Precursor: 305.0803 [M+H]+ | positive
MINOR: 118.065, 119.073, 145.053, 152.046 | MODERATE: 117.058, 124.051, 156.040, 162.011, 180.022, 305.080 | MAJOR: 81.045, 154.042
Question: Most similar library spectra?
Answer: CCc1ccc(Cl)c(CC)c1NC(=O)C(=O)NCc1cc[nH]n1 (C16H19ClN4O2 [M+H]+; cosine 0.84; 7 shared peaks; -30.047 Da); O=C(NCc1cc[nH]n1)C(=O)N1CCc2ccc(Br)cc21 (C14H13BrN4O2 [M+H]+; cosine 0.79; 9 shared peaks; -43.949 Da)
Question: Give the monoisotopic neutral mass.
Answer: 304.0727
Question: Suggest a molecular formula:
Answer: C14H13ClN4O2
Question: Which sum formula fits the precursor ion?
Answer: C14H14ClN4O2+
Question: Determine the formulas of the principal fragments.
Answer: 162.011 C9H5ClN+, 154.042 C8H9ClN+, 81.045 C4H5N2+
Question: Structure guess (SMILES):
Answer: O=C(NCc1cc[nH]n1)C(=O)N1CCc2c(Cl)cccc21
Question: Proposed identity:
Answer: 2-(4-chloro-2,3-dihydro-1H-indol-1-yl)-2-oxo-N-[(1H-pyrazol-3-yl)methyl]acetamide
Question: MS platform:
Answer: Bruker timsTOF Pro 2
Question: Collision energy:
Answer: stepped 20/40/60 eV
Question: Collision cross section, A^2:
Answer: 173.8
